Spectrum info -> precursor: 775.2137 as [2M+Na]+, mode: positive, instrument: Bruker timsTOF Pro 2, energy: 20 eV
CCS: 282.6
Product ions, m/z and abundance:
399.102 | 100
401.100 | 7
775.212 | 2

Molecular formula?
C18H21ClN4OS
Ion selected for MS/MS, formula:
C36H42Cl2N8NaO2S2+
In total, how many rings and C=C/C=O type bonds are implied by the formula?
10
